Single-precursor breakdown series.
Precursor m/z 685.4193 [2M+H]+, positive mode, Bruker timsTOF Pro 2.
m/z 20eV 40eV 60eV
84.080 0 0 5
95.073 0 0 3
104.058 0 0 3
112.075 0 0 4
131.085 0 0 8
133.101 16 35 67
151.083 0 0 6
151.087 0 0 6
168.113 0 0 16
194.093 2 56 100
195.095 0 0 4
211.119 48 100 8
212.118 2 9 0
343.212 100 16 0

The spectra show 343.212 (C19H27N4O2+) as the strongest signal at low energy, with 194.093 (C9H12N3O2+) taking its place at high energy.
Q: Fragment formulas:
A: 343.212 C19H27N4O2+, 211.119 C9H15N4O2+, 194.093 C9H12N3O2+, 168.113 C8H14N3O+, 133.101 C10H13+
Q: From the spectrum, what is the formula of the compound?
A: C19H26N4O2
Q: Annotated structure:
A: Cc1cc(C)cc(C(C)NC(=O)N2CCC(c3nc(C)no3)CC2)c1
Q: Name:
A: N-[1-(3,5-dimethylphenyl)ethyl]-4-(3-methyl-1,2,4-oxadiazol-5-yl)piperidine-1-carboxamide
